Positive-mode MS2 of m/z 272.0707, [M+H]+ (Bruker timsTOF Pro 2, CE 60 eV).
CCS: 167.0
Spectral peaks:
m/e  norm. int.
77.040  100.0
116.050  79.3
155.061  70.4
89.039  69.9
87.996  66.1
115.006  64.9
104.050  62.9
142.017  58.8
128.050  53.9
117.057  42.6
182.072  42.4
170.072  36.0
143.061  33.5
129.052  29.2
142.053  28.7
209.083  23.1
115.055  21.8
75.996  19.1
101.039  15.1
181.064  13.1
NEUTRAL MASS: 271.0625
FRAGMENTS: 143.061 C9H7N2+, 142.053 C9H6N2+, 128.050 C9H6N+, 115.006 C4H4ClN2+, 77.040 C6H5+
FORMULA: C13H10ClN5
SMILES: c1ccc(-n2cc(Nc3ncncc3Cl)cn2)cc1
NAME: 5-chloro-N-(1-phenyl-1H-pyrazol-4-yl)pyrimidin-4-amine
